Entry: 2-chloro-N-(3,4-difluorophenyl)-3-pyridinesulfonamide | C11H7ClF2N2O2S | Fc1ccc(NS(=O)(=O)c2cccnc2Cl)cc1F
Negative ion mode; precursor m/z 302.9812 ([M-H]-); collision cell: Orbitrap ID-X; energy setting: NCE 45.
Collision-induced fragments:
127.0231,44  128.0309,61  190.9850,7  199.0046,7  203.0416,100  239.0180,17  267.0031,18  302.9804,18
